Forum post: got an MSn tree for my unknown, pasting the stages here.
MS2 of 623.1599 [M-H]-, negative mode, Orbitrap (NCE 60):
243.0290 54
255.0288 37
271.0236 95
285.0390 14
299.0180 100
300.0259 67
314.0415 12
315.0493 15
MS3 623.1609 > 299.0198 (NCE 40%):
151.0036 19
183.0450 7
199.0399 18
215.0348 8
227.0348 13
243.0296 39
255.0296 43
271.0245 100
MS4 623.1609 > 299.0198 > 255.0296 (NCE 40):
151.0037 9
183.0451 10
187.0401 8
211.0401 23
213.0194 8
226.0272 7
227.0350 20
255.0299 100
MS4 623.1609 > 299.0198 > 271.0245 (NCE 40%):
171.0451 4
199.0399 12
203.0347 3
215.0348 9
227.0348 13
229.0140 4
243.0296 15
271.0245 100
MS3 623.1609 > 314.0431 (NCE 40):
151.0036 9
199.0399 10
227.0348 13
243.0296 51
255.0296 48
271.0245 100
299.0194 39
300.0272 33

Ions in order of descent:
C28H31O16- -(C13H24O9)-> C15H7O7- -(CO2)-> C14H7O5-
C28H31O16- -(C13H24O9)-> C15H7O7- -(CO)-> C14H7O6-
C28H31O16- -(C12H21O9)-> C16H10O7-
What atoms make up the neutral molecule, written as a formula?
C28H32O16
Assign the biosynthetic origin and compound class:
Shikimates and Phenylpropanoids / Flavonoids
Deduced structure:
COc1cc(-c2oc3cc(O)cc(O)c3c(=O)c2OC2OC(COC3OC(C)C(O)C(O)C3O)C(O)C(O)C2O)ccc1O
From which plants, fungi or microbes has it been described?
Calendula officinalis, Ginkgo biloba, Artemisia capillaris, among others
